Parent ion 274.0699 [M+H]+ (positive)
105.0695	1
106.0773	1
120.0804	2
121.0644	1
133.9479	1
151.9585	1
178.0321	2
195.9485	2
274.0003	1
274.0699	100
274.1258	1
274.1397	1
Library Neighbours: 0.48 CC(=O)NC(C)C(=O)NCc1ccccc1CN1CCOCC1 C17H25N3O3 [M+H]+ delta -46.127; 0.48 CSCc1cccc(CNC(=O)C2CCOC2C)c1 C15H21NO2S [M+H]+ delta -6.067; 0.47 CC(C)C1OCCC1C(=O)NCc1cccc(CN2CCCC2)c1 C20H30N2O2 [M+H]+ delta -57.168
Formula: C15H12FNOS
Class: Organoheterocyclic compounds > Benzothiazoles
Smiles: Cc1ccc(C)c(-n2sc3cc(F)ccc3c2=O)c1
Instrument: Orbitrap ID-X
Collision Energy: 20% (normalized)
